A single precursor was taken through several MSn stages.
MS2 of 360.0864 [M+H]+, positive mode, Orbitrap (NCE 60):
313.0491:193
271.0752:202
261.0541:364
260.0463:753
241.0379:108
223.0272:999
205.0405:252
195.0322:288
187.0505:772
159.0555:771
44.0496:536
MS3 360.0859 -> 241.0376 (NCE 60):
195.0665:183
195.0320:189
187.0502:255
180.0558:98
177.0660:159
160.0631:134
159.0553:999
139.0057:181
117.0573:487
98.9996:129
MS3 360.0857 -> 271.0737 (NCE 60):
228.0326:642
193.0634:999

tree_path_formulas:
C16H15ClN5O3+ -(C2H3NO3)-> C14H12ClN4+
{"formula": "C16H14ClN5O3", "smiles": "NC(=O)c1ccc(NC(=O)c2ccc(Cl)c(N3CCNC3=O)c2)cn1"}
